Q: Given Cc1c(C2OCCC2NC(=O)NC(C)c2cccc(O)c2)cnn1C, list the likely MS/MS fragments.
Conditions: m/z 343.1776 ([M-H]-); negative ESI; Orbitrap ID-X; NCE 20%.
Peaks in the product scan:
picco 343.1774 int. 100 [C18H23N4O3-], picco 136.0765 int. 10 [C8H10NO-], picco 162.0557 int. 10 [C9H8NO2-], picco 119.0500 int. 2 [C8H7O-]
